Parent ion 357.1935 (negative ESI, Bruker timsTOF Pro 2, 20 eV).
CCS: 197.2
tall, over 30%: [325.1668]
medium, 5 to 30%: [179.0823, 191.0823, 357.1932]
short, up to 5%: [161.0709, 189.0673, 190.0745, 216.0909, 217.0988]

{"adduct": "[M-H]-", "neutral_mass": "358.2005", "candidate_formulas": "C19H26N4O3 (+0.8 ppm), C18H30O7 (+4.5 ppm), C14H32F2N4S2 (-8.0 ppm); 45 CHNOPSFCl formulas within 10 ppm", "formula": "C19H26N4O3", "fragments": "325.1668 C18H21N4O2-; 191.0823 C10H11N2O2-; 179.0823 C9H11N2O2-", "smiles": "COC1CC(c2nc(C)c(C)[nH]2)N(C(=O)c2cc(O)nc(C(C)C)c2)C1", "name": "4-[(2S,4R)-2-(4,5-dimethyl-1H-imidazol-2-yl)-4-methoxypyrrolidine-1-carbonyl]-6-(propan-2-yl)pyridin-2-ol"}
